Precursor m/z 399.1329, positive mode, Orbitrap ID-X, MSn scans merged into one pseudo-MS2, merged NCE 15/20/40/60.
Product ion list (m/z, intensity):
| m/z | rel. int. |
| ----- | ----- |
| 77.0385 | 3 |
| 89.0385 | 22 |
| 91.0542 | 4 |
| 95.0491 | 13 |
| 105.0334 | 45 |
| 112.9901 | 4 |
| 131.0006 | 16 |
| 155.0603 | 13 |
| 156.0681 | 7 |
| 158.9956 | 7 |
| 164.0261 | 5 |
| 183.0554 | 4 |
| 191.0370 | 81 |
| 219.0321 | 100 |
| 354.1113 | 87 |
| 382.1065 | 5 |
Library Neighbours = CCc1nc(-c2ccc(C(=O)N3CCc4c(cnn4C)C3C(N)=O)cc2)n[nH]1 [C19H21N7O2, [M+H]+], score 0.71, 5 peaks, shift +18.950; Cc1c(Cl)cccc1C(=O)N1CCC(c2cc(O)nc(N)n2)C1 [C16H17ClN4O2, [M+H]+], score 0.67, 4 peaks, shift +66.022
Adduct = [M+H]+
Candidate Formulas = C15H24ClFN2O7 (0.0 ppm), C19H19ClN6O2 (-0.4 ppm), C13H26ClF3N2O4S (+0.6 ppm), C17H32ClO2PS2 (-3.4 ppm); 81 CHNOPSFCl formulas within 5 ppm
Formula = C19H19ClN6O2
Fragments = 382.1065 C19H17ClN5O2+, 354.1113 C18H17ClN5O+, 219.0321 C11H8ClN2O+, 191.0370 C10H8ClN2+, 156.0681 C10H8N2+, 155.0603 C10H7N2+, 105.0334 C7H5O+, 89.0385 C7H5+
Smiles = Cn1ncc2c1CCN(C(=O)c1ccc(Cn3cc(Cl)cn3)cc1)C2C(N)=O
